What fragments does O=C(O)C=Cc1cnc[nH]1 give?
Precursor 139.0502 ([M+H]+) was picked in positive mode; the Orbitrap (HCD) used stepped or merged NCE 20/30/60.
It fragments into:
Ion m/z	I(rel)
66.034	23
93.045	48
121.040	100
139.050	4
